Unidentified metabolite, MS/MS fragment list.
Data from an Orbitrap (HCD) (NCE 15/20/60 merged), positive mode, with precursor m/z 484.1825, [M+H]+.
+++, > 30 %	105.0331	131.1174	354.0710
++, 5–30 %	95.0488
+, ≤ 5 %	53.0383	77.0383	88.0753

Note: [M+H]+ assumed; M = 484.1825 - 1.0073 = 483.1752 Da.
Formula: C26H30ClN3O2S, +1.0 ppm, RDBE 13 (one of 145 candidates at 5 ppm).
My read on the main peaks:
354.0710 C20H17ClNOS+, loss of C6H14N2O
131.1174 C6H15N2O+, loss of C20H16ClNOS
105.0331 C7H5O+, loss of C19H26ClN3OS; benzoyl
95.0488 C6H7O+, loss of C20H24ClN3OS
88.0753 C4H10NO+, loss of C22H21ClN2OS
Answer: N-(3-{(4-chlorophenyl)[4-(2-hydroxyethyl)piperazin-1-yl]methyl}-5-ethylthiophen-2-yl)benzamide; C26H30ClN3O2S; c1c(CC)sc(NC(=O)c2ccccc2)c1C(c1ccc(Cl)cc1)N1CCN(CCO)CC1
